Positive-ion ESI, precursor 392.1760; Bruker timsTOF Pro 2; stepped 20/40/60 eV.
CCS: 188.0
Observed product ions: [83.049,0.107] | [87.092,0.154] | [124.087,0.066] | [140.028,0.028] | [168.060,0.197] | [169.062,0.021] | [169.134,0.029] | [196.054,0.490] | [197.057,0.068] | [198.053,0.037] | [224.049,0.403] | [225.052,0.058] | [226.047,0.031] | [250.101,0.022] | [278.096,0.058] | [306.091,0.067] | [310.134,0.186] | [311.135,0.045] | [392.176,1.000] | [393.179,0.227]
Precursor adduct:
[M+H]+
Top-ranked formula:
C18H25N5O3S
Can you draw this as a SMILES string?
CC1CC1C(=O)N1CCN(C(=O)Cc2csc(N3CCCNC3=O)n2)CC1
